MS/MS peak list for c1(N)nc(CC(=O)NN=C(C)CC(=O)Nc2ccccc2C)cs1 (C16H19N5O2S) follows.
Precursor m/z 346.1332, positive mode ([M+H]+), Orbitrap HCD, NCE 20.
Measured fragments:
strong (>30%): 141.0114
medium (5-30%): 239.0595 188.1181
weak (<5%): 99.0550
